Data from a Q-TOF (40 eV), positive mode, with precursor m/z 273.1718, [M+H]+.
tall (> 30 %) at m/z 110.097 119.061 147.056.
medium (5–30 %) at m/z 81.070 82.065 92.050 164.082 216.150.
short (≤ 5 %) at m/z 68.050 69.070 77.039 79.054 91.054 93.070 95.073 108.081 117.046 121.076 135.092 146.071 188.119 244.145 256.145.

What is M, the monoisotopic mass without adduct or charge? 272.1637
Parent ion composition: C15H21N4O+
What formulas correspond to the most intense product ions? 147.056 C8H7N2O+; 119.061 C7H7N2+; 110.097 C7H12N+
m/z 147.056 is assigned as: C8H7N2O+
Fragment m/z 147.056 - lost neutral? C7H14N2
Formula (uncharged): C15H20N4O
Count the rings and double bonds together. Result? 8
Groups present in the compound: amide; secondary amine; aniline nitrogen; pyridine; pyrrolidine
Elucidated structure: O=C(NC1CCNC12CCC2)c1ccnc2c1CCN2
